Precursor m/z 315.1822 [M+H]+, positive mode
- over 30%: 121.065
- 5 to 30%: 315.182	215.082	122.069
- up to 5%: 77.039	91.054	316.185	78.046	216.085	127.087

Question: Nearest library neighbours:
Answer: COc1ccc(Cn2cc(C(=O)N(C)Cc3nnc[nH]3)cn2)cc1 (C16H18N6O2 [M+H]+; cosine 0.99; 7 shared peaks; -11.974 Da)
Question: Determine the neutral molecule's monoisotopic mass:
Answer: 314.1743
Question: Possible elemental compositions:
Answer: C11H28Cl2N6 (-1.0 ppm), C17H22N4O2 (+2.1 ppm), C14H26ClF3N2 (+4.0 ppm), C14H28F2O3S (+7.0 ppm), C10H27FN6S2 (+8.5 ppm); 28 CHNOPSFCl formulas within 10 ppm
Question: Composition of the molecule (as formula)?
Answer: C17H22N4O2
Question: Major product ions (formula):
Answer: 215.082 C12H11N2O2+, 121.065 C8H9O+, 91.054 C7H7+, 77.039 C6H5+
Question: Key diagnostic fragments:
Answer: 121.065 = methoxybenzyl; 91.054 = benzyl/tropylium; 77.039 = phenyl
Question: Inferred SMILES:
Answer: N1(C(=O)c2cnn(Cc3ccc(OC)cc3)c2)CCC(CN)C1
Question: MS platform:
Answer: Bruker timsTOF Pro 2
Question: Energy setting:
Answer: stepped 20/40/60 eV
Question: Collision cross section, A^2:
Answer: 182.9
